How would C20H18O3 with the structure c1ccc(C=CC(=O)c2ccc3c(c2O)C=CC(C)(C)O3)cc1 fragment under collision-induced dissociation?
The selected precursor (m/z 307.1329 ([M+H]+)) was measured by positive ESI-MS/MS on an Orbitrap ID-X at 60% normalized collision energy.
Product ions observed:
strong (>30%): 91.0540 103.0539 131.0489 147.0802 149.0232 161.0232 203.0703
medium (5-30%): 81.0696 105.0333 109.0646 119.0854 129.0697 133.0283 151.0388 160.0517 161.0595 163.0385 175.0755 185.0597
